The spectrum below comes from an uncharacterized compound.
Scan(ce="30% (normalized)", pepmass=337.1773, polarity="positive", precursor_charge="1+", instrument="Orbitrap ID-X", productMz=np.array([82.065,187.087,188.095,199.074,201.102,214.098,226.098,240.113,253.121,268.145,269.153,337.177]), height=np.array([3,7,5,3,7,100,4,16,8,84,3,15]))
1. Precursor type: [M+H]+
2. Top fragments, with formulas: 268.145 C16H18N3O+; 240.113 C14H14N3O+; 226.098 C13H12N3O+; 214.098 C12H12N3O+; 187.087 C11H11N2O+
3. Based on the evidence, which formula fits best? C18H20N6O
4. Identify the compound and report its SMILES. COc1ccccc1-c1ccc(N2CCC(n3ccnn3)CC2)nn1
